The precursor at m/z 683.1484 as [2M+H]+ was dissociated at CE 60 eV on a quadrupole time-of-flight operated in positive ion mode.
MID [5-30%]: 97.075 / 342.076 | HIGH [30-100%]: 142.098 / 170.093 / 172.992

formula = C15H17Cl2N3O2
groups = lactam; tertiary amine; benzene ring; piperazine; aryl chloride
smiles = CC(c1ccc(Cl)c(Cl)c1)N1CCN2C(=O)C(=O)NCC2C1
name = 8-[1-(3,4-dichlorophenyl)ethyl]-octahydro-1H-[1,4]diazino[1,2-a]pyrazine-3,4-dione
